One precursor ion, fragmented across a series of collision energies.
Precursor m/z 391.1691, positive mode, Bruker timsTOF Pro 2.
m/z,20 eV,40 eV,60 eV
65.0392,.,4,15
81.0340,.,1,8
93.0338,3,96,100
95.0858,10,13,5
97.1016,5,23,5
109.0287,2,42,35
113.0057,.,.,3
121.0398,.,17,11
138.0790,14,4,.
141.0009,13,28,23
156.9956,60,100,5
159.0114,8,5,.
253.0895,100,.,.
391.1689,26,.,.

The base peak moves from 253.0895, C13H17O3S+, at the lowest energy to 93.0338, C6H5O+, at the highest.
- which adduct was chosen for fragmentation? [M+H]+
- Assign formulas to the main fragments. 253.0895 C13H17O3S+, 156.9956 C6H5O3S+, 141.0009 C6H5O2S+, 138.0790 C7H10N2O+, 121.0398 C6H5N2O+, 97.1016 C7H13+, 95.0858 C7H11+, 93.0338 C6H5O+
- What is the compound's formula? C20H26N2O4S
- Resolved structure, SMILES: Cc1noc(C2CC2)c1NS(=O)(=O)c1ccc(OCC2CCCCC2)cc1
